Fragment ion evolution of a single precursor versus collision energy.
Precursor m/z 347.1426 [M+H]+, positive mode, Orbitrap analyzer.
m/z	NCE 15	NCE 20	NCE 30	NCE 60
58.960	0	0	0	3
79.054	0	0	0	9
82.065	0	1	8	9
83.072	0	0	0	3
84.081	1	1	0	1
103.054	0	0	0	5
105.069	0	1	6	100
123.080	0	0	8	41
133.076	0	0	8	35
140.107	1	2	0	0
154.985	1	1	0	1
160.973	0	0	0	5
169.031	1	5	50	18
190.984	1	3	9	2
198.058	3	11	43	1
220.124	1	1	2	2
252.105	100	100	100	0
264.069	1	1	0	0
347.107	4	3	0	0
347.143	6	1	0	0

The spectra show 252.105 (C13H18NO2S+) as the strongest signal at low energy, with 105.069 (C8H9+) taking its place at high energy.
Formula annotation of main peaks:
252.105 C13H18NO2S+; 198.058 C9H12NO2S+; 169.031 C8H9O2S+; 133.076 C8H9N2+; 105.069 C8H9+
Identify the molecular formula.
C18H22N2O3S
Deduced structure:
Cc1ccc(S(=O)(=O)N2CCCC(Oc3ccncc3)C2)c(C)c1
